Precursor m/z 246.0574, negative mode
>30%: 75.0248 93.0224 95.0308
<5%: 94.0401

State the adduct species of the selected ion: [M-H]-. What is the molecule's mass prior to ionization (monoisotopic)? 247.0645. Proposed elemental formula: C13H10FNO3. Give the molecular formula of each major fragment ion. 95.0308 C6H4F-, 93.0224 C5H3NO-. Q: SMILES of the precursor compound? O=C(O)c1ccc(OCc2ccccc2F)nc1. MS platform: Bruker timsTOF Pro 2. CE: 60 eV. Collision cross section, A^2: 162.4.
